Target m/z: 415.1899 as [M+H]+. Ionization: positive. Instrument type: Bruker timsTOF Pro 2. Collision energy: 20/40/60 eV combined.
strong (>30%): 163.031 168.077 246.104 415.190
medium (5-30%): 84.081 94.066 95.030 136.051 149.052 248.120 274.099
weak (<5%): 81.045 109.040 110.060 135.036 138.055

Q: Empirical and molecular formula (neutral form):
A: C20H23FN6O3
Q: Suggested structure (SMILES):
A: n1oc(C2CCCN(C(=O)Nc3cnn(CCOC)c3)C2)nc1-c1cccc(F)c1
Q: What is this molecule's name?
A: 3-[3-(3-fluorophenyl)-1,2,4-oxadiazol-5-yl]-N-[1-(2-methoxyethyl)-1H-pyrazol-4-yl]piperidine-1-carboxamide
